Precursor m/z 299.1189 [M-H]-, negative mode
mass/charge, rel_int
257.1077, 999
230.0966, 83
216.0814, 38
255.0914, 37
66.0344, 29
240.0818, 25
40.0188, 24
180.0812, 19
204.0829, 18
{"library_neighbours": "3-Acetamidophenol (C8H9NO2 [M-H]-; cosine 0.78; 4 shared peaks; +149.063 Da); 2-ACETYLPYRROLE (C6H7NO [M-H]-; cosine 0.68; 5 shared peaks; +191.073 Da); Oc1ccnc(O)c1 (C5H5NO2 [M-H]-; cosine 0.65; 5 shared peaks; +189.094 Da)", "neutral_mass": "300.1263", "candidate_formulas": "C20H16N2O (-0.3 ppm), C10H14F2N8O (+1.0 ppm), C9H21FN4O4S (-1.9 ppm), C17H17FN2O2 (-4.1 ppm), C11H25ClN2O3S (-4.2 ppm); 20 CHNOPSFCl formulas within 5 ppm", "formula": "C20H16N2O", "fragments": "257.1077 C18H13N2-; 255.0914 C18H11N2-", "groups": "amide, benzene ring, indole", "smiles": "c12cccc(-c3ccccc3NC(C)=O)c1[nH]c1ccccc12", "name": "GeA-69", "instrument": "Orbitrap ID-X", "collision_energy": "NCE 60"}
